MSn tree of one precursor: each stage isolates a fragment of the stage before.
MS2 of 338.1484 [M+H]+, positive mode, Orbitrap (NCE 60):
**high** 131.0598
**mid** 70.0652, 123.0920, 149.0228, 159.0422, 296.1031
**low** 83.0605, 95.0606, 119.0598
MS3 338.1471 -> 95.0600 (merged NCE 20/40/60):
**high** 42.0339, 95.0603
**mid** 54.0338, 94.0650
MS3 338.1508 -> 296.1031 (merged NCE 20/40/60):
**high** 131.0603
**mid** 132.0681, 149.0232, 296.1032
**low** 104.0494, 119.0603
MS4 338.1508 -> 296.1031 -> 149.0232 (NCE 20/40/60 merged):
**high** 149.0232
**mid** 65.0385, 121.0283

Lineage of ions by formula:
C19H20N3O3+ -(C3H6)-> C16H14N3O3+ -(C8H9N3)-> C8H5O3+
{"formula": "C19H19N3O3", "name": "N-{[1-(PROPAN-2-YL)-1H-1,3-BENZODIAZOL-5-YL]METHYL}-2H-1,3-BENZODIOXOLE-5-CARBOXAMIDE", "smiles": "CC(C)n1cnc2cc(CNC(=O)c3ccc4c(c3)OCO4)ccc21"}
